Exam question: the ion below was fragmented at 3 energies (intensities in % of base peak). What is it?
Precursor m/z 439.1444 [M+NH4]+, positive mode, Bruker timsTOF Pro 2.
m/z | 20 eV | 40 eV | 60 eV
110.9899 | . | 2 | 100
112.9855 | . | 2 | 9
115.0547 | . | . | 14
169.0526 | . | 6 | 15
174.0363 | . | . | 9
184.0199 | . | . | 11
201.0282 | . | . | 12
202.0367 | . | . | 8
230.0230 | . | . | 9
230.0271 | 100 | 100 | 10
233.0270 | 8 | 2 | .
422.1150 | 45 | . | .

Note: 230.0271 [C12H8NO2S+] is the top peak at low CE, replaced by 110.9899 [C5H3OS+] once the energy is high.
- Major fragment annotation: 422.1150 C22H20N3O4S+; 230.0271 C12H8NO2S+; 201.0282 C10H5N2O3+; 184.0199 C11H6NS+; 110.9899 C5H3OS+
- From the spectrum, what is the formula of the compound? C22H19N3O4S
- Structure, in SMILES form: CNC(=O)C1CN(C(=O)c2cccc(NC(=O)c3cccs3)c2)c2ccccc2O1
- Identify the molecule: N-methyl-4-[3-(thiophene-2-amido)benzoyl]-3,4-dihydro-2H-1,4-benzoxazine-2-carboxamide
